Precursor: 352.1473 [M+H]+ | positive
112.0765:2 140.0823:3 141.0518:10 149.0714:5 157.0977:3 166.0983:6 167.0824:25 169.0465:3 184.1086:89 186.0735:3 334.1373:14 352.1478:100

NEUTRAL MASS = 351.1394
CANDIDATE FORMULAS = C12H25N5O3S2 (+0.4 ppm), C17H19F2N3O3 (+1.6 ppm), C10H24F2N3O6P (+8.4 ppm); 66 CHNOPSFCl formulas within 10 ppm
FORMULA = C17H19F2N3O3
FRAGMENTS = 334.1373 C17H18F2N3O2+; 186.0735 C9H10F2NO+; 184.1086 C8H14N3O2+; 149.0714 C8H9N2O+; 141.0518 C8H7F2+
NEUTRAL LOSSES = H2O (water) to 334.1373
GROUPS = amide; benzene ring; pyrazole; aryl fluoride
SMILES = Cn1cc(OC2COCC2NC(=O)CCc2cccc(F)c2F)cn1
INSTRUMENT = Bruker timsTOF Pro 2
COLLISION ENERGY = 20 eV
CCS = 169.9
